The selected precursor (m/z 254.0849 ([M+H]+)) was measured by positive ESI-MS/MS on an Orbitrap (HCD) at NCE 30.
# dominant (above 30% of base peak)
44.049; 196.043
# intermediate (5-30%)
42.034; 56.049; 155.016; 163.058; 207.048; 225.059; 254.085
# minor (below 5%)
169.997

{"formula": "C12H15NO3S", "precursor_ion": "C12H16NO3S+", "rdbe": "6", "smiles": "C1Cc2sc(C(=O)O)cc2C2(CCNCC2)O1", "name": "6',7'-dihydrospiro[piperidine-4,4'-thieno[3,2-c]pyran]-2'-carboxylic acid"}
